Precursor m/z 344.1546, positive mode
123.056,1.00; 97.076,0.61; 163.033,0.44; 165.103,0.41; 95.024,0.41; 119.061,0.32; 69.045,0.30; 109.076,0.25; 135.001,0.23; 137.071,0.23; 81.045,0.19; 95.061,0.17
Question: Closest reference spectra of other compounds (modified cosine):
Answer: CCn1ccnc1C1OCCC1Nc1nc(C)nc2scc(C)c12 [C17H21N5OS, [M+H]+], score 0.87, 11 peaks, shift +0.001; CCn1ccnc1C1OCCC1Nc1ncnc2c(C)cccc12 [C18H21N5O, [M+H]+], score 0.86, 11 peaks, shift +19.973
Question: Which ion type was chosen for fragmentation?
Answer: [M+H]+
Question: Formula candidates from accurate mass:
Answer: C17H21N5OS (+1.9 ppm), C11H23F2N5O3S (-4.8 ppm), C21H23ClFN (-8.7 ppm), C10H26N5O4PS (+8.8 ppm); 48 CHNOPSFCl formulas within 10 ppm
Question: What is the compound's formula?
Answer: C17H21N5OS
Question: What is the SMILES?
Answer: CCc1nc(NC2CCOC2c2nccn2CC)c2ccsc2n1
Question: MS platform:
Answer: Bruker timsTOF Pro 2
Question: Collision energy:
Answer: 60 eV
Question: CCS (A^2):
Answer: 180.8
